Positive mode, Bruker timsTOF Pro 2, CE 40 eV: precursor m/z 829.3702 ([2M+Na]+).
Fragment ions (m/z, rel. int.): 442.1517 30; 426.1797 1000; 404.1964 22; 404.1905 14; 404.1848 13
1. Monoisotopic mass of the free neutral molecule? 403.1907
2. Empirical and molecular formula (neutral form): C21H26FN3O4
